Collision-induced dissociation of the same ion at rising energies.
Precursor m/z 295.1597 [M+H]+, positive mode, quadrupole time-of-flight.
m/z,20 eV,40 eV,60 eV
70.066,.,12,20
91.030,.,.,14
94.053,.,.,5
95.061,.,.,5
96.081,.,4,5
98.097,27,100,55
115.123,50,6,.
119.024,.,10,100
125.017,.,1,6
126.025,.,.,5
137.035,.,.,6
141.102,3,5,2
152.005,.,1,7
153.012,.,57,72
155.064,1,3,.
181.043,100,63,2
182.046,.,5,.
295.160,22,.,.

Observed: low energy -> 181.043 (C8H9N2OS+) base peak; high energy -> 119.024 (C6H3N2O+) base peak.
Fragments	181.043 C8H9N2OS+, 153.012 C6H5N2OS+, 119.024 C6H3N2O+, 115.123 C6H15N2+, 98.097 C6H12N+, 91.030 C5H3N2+, 70.066 C4H8N+
Formula	C14H22N4OS
Smiles	CCSc1ccc(NC(=O)NC2CCN(C)CC2)cn1
